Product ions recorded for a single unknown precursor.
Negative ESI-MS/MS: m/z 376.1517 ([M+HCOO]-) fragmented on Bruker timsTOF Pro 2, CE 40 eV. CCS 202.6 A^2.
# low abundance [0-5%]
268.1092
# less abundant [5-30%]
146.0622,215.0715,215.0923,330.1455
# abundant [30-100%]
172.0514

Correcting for [M+HCOO]-, the parent compound comes out at 376.1517 - 44.9982 = 331.1535 Da.
At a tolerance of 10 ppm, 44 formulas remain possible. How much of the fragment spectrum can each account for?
C17H21N3O4 +0.9 ppm, 100%
C18H17N7 -3.2 ppm, 100%
C17H22ClN5 -8.7 ppm, 100%
Fragment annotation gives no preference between C17H21N3O4 and C18H17N7; C17H21N3O4 is the formula (+0.9 ppm, RDBE 9).
Top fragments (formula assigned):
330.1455 C17H20N3O4-, loss of formic acid from the adduct (CH2O2)
268.1092 C15H14N3O2-, loss of C3H8O4
172.0514 C9H6N3O-, loss of C9H16O5
146.0622 C9H8NO-, loss of C9H14N2O5
Rough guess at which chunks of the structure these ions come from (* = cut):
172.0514 *NCc1ccc(-c2nc(*)no2)cc1
146.0622 *c1ccc(CNC(C)=O)cc1
Hence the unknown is COC1(c2noc(-c3ccc(CNC(C)=O)cc3)n2)CCOCC1, corresponding to C17H21N3O4.
